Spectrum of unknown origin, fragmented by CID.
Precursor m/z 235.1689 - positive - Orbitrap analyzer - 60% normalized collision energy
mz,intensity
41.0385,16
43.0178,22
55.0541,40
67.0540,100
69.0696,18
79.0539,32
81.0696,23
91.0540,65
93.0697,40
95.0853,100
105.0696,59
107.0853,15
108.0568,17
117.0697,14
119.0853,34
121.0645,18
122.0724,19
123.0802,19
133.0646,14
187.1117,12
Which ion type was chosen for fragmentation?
[M+H]+
What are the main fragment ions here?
95.0853 C7H11+, 91.0540 C7H7+, 67.0540 C5H7+
Determine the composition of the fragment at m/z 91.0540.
C7H7+
Which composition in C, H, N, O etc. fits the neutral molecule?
C15H22O2
Common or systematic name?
Isopetasol
Which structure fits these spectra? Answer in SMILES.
CC(C)=C1CC2(C)C(=CC1=O)CCC(O)C2C
Reported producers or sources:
Petasites pyrenaicus, Petasites hybridus, Petasites fragrans and others
